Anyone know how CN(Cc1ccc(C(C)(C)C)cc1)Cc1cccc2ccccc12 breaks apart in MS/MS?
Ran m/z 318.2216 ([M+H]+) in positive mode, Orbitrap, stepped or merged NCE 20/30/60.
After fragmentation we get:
141.0699: 100 "C11H9+"
147.1170: 33 "C11H15+"
318.2215: 29 "C23H28N+"
132.0931: 10 "C10H12+"
119.0852: 7 "C9H11+"
115.0539: 6 "C9H7+"
105.0696: 6 "C8H9+"
117.0696: 4 "C9H9+"
176.1436: 3 "C12H18N+"
